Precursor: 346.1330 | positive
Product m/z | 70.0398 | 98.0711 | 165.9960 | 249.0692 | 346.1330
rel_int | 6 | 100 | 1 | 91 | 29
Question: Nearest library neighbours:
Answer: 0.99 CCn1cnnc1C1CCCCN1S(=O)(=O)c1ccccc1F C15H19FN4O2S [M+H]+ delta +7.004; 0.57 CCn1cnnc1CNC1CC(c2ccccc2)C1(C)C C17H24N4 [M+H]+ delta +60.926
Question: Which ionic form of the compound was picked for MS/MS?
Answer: [M+H]+
Question: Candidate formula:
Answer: C16H19N5O2S
Question: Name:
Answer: 3-{[2-(4-ethyl-4H-1,2,4-triazol-3-yl)piperidino]sulfonyl}benzonitrile
Question: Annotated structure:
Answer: CCn1cnnc1C1CCCCN1S(=O)(=O)c1cccc(C#N)c1
Question: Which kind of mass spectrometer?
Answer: Orbitrap ID-X
Question: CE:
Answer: NCE 30%
